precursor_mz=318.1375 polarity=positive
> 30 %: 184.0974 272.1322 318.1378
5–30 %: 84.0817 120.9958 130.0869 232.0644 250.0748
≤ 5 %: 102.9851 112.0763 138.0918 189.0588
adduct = [M+H]+
formula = C14H23NO5S
fragments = 272.1322 C13H22NO3S+, 232.0644 C9H14NO4S+, 184.0974 C9H14NO3+, 130.0869 C6H12NO2+, 120.9958 C3H5O3S+
smiles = CC1(C(=O)O)CCN(C(=O)CCS(=O)(=O)C2CCCC2)C1
name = 1-[3-(cyclopentanesulfonyl)propanoyl]-3-methylpyrrolidine-3-carboxylic acid
instrument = Bruker timsTOF Pro 2
collision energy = 20 eV
ccs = 174.4
